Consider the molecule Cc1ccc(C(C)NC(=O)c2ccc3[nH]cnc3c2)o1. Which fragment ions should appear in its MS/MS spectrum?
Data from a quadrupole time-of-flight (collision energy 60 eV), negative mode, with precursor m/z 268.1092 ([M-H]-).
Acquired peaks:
142.041,"21" [C8H4N3-]
116.038,"100" [C7H4N2-]
115.031,"64" [C7H3N2-]
89.027,"4" [C6H3N-]
88.020,"2" [C6H2N-]
